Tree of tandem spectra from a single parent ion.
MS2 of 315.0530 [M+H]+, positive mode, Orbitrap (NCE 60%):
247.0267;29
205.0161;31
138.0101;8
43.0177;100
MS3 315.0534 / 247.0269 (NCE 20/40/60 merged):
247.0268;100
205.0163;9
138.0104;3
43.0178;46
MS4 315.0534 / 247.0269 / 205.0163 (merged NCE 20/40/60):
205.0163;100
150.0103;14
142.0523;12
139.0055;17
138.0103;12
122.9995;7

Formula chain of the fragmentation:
C16H12ClN2O3+, minus C4H4O gives C12H8ClN2O2+, minus C2H2O gives C10H6ClN2O+
- Top-ranked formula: C16H11ClN2O3
- Resolved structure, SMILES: CC(=O)c1nn(-c2ccc(Cl)cc2)cc1C(=O)c1ccco1
